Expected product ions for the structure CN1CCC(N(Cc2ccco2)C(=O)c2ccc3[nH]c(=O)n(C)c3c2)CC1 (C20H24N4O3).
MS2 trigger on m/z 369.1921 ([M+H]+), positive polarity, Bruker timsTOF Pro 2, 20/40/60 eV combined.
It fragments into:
DOMINANT at m/z 81.0341 [C5H5O+] / 147.0560 [C8H7N2O+] / 175.0511 [C9H7N2O2+] / 369.1928 [C20H25N4O3+].
INTERMEDIATE at m/z 96.0815 [C6H10N+] / 98.0971 [C6H12N+] / 119.0610 [C7H7N2+] / 195.1498 [C11H19N2O+].
MINOR at m/z 92.0499 [C6H6N+] / 141.1026 [C7H13N2O+] / 229.0978 [C13H13N2O2+] / 287.1510 [C15H19N4O2+].
